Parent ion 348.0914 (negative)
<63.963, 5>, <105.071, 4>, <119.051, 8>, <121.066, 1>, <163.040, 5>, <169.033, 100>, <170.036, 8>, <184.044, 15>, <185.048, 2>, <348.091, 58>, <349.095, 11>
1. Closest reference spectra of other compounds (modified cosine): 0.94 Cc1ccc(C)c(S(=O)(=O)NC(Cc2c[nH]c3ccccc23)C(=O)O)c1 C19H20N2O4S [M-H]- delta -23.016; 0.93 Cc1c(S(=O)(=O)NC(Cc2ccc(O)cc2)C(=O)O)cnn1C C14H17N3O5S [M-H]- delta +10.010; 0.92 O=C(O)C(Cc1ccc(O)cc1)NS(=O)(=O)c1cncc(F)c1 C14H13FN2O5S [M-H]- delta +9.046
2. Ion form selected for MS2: [M-H]-
3. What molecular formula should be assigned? C17H19NO5S
4. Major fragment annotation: 184.044 C8H10NO2S-, 169.033 C8H9O2S-, 163.040 C9H7O3-, 119.051 C8H7O-, 105.071 C8H9-, 63.963 O2S-
5. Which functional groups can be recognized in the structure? carboxylic acid, phenol, sulfonamide, benzene ring
6. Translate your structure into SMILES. CCc1ccccc1S(=O)(=O)NC(Cc1ccc(O)cc1)C(=O)O
7. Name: (2S)-2-(2-ethylbenzenesulfonamido)-3-(4-hydroxyphenyl)propanoic acid
8. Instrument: Bruker timsTOF Pro 2
9. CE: stepped 20/40/60 eV
10. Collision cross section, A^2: 180.7
